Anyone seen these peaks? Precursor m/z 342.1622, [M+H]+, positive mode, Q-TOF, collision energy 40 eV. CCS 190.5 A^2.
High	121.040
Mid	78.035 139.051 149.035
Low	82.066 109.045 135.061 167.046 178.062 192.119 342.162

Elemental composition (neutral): C19H20FN3O2. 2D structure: NC(=O)c1ccc(C(=O)N2CCC(Cc3cccc(F)c3)CC2)nc1.
